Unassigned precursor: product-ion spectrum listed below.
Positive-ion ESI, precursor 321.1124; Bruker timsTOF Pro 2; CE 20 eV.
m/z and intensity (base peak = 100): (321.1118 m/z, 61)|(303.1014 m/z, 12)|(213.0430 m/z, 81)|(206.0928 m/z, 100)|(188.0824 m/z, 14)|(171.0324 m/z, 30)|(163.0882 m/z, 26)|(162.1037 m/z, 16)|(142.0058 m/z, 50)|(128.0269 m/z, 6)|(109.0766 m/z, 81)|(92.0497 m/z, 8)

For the [M+H]+ case the neutral comes to 321.1124 - 1.0073 = 320.1051 Da.
69 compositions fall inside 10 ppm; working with C15H17ClN4O2 (+3.5 ppm; RDBE 9).
Consistent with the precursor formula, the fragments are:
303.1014 C15H16ClN4O+, loss of water (H2O)
213.0430 C9H10ClN2O2+, loss of C6H8N2
206.0928 C10H12N3O2+, loss of C5H6ClN
188.0824 C10H10N3O+, loss of C5H8ClNO
171.0324 C7H8ClN2O+, loss of C8H10N2O
142.0058 C6H5ClNO+, loss of C9H13N3O
109.0766 C6H9N2+, loss of C9H9ClN2O2
Annotation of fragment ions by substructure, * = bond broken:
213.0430 *C(=O)CCNC(=O)c1cc(Cl)cn1C
206.0928 *C(=O)NCCC(=O)NCc1ccccn1
171.0324 *CNC(=O)c1cc(Cl)cn1C
142.0058 *C(=O)c1cc(Cl)cn1C
Everything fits 3-[(4-chloro-1-methyl-1H-pyrrol-2-yl)formamido]-N-[(pyridin-2-yl)methyl]propanamide, C15H17ClN4O2, SMILES Cn1cc(Cl)cc1C(=O)NCCC(=O)NCc1ccccn1.
